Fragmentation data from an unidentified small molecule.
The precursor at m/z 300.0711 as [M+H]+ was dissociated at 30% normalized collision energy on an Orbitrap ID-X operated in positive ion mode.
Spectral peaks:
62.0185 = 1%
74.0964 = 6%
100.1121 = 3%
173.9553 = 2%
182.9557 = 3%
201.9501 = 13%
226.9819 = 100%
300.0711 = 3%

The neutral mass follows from [M+H]+ as 300.0711 - 1.0073 = 299.0638 Da.
Allowing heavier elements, C12H18BrN3O fits at +1.7 ppm (RDBE 5).
The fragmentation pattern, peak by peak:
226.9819 C8H8BrN2O+, loss of diethylamine (C4H11N)
182.9557 C6H4BrN2+, loss of C6H15NO
100.1121 C6H14N+, loss of C6H5BrN2O
74.0964 C4H12N+, loss of C8H7BrN2O
Rough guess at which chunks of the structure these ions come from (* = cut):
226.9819 *CCNC(=O)c1ccc(Br)cn1
100.1121 *CCN(CC)CC
74.0964 *N(CC)CC
Name: 5-bromo-N-(2-(diethylamino)ethyl)picolinamide; Formula: C12H18BrN3O; SMILES: CCN(CC)CCNC(=O)c1ccc(Br)cn1
